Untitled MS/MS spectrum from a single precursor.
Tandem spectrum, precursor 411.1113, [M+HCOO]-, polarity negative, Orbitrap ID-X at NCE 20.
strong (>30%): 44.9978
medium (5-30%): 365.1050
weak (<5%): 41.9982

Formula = C21H19ClN2O2
Smiles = COc1ccc(Cc2ccc(NC(N)=O)cc2)cc1-c1cccc(Cl)c1
